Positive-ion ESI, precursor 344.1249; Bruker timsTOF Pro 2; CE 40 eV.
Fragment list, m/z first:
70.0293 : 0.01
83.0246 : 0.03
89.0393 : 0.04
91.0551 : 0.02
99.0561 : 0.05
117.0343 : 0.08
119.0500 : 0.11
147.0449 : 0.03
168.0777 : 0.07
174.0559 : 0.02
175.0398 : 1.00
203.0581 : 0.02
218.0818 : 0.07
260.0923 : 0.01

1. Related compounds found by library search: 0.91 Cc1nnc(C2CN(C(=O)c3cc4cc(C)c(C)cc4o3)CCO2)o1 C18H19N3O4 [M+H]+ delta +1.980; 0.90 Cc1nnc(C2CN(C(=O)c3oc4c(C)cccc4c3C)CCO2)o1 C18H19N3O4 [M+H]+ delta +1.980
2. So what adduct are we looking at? [M+H]+
3. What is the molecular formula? C17H17N3O5
4. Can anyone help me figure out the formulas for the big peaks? 175.0398 C10H7O3+, 119.0500 C8H7O+, 117.0343 C8H5O+
5. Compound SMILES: COc1cccc2cc(C(=O)N3CCOC(c4nnc(C)o4)C3)oc12
